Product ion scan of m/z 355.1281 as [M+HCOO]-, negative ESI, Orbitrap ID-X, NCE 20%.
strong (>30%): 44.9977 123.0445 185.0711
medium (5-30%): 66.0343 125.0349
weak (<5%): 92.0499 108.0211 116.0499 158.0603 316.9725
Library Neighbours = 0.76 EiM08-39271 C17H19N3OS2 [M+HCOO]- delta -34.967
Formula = C18H18N2O3
Fragments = 185.0711 C11H9N2O-, 125.0349 C5H5N2O2-, 123.0445 C7H7O2-, 108.0211 C6H4O2-, 66.0343 C4H4N-
Smiles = O(C)c1ccccc1OCC#CCNC(=O)Nc1ccccc1
